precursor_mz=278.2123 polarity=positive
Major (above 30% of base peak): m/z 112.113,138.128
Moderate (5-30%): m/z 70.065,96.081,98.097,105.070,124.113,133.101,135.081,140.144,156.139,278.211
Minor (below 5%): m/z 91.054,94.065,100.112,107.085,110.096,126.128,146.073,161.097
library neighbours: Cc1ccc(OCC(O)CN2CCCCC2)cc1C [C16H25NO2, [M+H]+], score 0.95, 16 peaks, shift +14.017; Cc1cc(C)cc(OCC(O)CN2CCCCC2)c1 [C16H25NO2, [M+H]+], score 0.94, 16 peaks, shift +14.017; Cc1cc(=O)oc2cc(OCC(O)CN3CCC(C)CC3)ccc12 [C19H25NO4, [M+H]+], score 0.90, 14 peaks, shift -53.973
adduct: [M+H]+
formula: C17H27NO2
fragments: 140.144 C9H18N+; 138.128 C9H16N+; 112.113 C7H14N+; 105.070 C8H9+; 98.097 C6H12N+
smiles: Cc1ccc(OCC(O)CN2CCC(C)CC2)cc1C
instrument: Bruker timsTOF Pro 2
collision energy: 40 eV
ccs: 170.0
